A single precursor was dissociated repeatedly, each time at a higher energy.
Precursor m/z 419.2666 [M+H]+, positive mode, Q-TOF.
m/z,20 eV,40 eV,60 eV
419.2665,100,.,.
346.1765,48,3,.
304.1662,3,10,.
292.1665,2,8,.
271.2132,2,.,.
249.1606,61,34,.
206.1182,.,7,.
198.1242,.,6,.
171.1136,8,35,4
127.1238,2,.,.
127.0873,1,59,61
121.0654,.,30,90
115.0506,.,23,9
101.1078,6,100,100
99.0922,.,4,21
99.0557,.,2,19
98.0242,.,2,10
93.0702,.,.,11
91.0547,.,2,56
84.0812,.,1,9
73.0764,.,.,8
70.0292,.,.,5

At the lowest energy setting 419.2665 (C22H35N4O4+) is the base peak; at the highest, 101.1078 (C5H13N2+) is.
MS2 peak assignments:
346.1765 C18H24N3O4+, 304.1662 C16H22N3O3+, 249.1606 C14H21N2O2+, 171.1136 C8H15N2O2+, 127.0873 C6H11N2O+, 121.0654 C8H9O+, 115.0506 C4H7N2O2+, 101.1078 C5H13N2+
Give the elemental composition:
C22H34N4O4
Structure, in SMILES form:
CCC(C)NC(=O)CCNC(=O)N1CCCN(C(=O)Cc2ccccc2OC)CC1
